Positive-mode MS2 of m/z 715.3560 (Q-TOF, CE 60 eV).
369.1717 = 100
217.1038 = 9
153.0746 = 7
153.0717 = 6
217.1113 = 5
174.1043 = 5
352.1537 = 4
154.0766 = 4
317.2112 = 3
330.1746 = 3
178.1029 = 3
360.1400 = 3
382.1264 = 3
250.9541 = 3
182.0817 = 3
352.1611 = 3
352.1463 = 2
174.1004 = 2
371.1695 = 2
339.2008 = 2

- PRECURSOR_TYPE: [2M+Na]+
- Which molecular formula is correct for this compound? C18H26N4OS
- Can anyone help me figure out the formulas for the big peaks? 369.1717 C18H26N4NaOS+
- Which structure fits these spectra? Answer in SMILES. CCc1sc(C(C)NC(=O)N2CCCc3c(cnn3C)C2)cc1C
